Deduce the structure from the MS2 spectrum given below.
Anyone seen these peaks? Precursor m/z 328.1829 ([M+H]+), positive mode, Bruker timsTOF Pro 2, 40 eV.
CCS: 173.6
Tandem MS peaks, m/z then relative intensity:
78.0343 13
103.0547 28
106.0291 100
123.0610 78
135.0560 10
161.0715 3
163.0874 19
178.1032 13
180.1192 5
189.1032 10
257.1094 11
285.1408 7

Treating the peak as [M+H]+ leaves a neutral of 328.1829 - 1.0073 = 327.1756 Da.
Filtering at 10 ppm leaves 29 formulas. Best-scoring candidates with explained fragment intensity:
C16H23F2N3O2 -0.6 ppm, 94%
C17H27FNO2P -2.2 ppm, 80%
C19H22FN3O +2.9 ppm, 100%
C16H26FN3OS -7.5 ppm, 94%
C19H22FN3O is favoured by the fragmentation data (+2.9 ppm; RDBE 10).
Reading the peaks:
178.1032 C11H13FN+, loss of C8H10N2O
163.0874 C9H11N2O+, loss of C10H12FN
123.0610 C8H8F+, loss of C11H15N3O
106.0291 C6H4NO+, loss of C13H19FN2
103.0547 C8H7+, loss of C11H16FN3O
Substructure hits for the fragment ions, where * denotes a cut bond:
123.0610 *CCc1ccccc1F
106.0291 *C(=O)c1ccncc1
103.0547 *CCc1ccccc1*
Answer: 1-[2-(2-fluorophenyl)ethyl]-4-(pyridine-4-carbonyl)-1,4-diazepane; C19H22FN3O; O=C(c1ccncc1)N1CCCN(CCc2ccccc2F)CC1
